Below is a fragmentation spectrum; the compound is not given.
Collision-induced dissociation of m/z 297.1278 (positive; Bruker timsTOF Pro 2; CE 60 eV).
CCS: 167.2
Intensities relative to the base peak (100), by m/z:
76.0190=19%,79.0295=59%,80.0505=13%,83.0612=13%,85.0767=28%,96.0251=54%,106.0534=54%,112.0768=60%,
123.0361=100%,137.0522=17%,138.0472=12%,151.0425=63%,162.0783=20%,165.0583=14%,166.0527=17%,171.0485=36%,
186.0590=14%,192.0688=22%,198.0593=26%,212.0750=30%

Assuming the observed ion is [M+H]+, M is 297.1278 - 1.0073 = 296.1205 Da.
formula_candidates=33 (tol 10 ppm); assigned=C12H14F2N6O; error=+2.7 ppm; rdbe=8
The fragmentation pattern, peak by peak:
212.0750 C8H8F2N5+, loss of C4H7NO
171.0485 C6H5F2N4+, loss of C6H10N2O
112.0768 C6H10NO+, loss of C6H5F2N5
85.0767 C4H9N2+, loss of C8H6F2N4O
79.0295 C4H3N2+, loss of C8H12F2N4O
Confirmed: CC(=O)N1CCN(c2ccc3nnc(C(F)F)n3n2)CC1 (C12H14F2N6O).
